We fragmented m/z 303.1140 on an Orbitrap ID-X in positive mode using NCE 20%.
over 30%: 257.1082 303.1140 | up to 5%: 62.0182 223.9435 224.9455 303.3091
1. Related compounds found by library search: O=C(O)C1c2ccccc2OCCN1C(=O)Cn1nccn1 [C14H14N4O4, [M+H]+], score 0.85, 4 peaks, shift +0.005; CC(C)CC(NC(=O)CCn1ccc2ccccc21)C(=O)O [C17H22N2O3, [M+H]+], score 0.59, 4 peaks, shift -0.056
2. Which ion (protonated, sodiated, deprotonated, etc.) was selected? [M+H]+
3. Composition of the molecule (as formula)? C16H15FN2O3
4. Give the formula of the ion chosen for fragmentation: C16H16FN2O3+
5. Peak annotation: 257.1082 C15H14FN2O+
6. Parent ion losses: CH2O2 (formic acid (or H2O + CO)) to 257.1082
7. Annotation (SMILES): O=C(NCCCc1cccc(F)c1)c1ccnc(C(=O)O)c1
